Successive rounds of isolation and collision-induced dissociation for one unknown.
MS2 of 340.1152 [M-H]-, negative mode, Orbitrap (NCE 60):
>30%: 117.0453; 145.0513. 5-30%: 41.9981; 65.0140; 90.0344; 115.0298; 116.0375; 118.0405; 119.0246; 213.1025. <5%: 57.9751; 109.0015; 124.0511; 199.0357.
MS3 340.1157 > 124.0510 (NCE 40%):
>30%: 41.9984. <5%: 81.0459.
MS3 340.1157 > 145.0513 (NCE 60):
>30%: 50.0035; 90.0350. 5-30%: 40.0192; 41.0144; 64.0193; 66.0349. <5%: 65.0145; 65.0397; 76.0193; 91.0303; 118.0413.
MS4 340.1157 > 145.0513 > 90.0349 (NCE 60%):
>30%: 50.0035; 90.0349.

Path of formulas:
C15H14N7O3- -(C10H8N4O2)-> C5H6N3O-
C15H14N7O3- -(C8H9N3O3)-> C7H5N4- -(CHN3)-> C6H4N-
Q: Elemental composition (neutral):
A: C15H15N7O3
Q: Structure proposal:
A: Cn1cc(C(=O)NCCn2cc(-c3ccc(C(=O)O)cn3)nn2)cn1
